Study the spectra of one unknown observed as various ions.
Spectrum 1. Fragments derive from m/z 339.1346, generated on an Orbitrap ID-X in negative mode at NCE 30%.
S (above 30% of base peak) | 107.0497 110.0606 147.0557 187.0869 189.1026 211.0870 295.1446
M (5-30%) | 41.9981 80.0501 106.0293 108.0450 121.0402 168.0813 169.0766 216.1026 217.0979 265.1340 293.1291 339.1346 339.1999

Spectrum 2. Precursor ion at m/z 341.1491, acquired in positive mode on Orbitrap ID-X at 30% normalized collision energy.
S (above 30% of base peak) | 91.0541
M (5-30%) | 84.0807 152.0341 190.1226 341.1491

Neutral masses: 340.1419 from 339.1346 as [M-H]-; 340.1418 from 341.1491 as [M+H]+.
What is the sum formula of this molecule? C19H20N2O4
Q: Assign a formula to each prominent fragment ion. from the [M+H]+ precursor, 190.1226 C12H16NO+; 152.0341 C7H6NO3+; 91.0541 C7H7+; 84.0807 C5H10N+
Propose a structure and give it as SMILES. O=C(O)c1cncc(C(=O)N2CCC(COCc3ccccc3)C2)c1
